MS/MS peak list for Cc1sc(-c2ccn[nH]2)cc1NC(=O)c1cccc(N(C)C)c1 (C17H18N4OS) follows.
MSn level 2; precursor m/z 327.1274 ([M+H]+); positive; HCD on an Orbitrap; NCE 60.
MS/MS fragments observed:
120.0805 100 C8H10N+
148.0755 33 C9H10NO+
138.0911 29
42.0337 18 C2H4N+
79.0540 16 C6H7+
105.0570 9 C7H7N+
91.0539 7 C7H7+
93.0696 6
103.0540 4 C8H7+
118.0649 3 C8H8N+
95.0489 3
